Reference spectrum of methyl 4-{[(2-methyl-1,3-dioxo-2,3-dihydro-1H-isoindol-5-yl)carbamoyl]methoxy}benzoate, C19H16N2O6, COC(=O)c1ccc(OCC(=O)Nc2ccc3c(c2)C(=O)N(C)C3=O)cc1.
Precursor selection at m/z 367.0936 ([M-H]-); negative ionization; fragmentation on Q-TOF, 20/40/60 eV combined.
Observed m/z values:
151.040 ... 1000 "C8H7O3-"
92.027 ... 495 "C6H4O-"
367.094 ... 482 "C19H15N2O6-"
309.089 ... 342 "C17H13N2O4-"
136.017 ... 272 "C7H4O3-"
176.036 ... 246 "C9H6NO3-"
250.076 ... 94
175.052 ... 29 "C9H7N2O2-"
249.068 ... 28 "C15H9N2O2-"
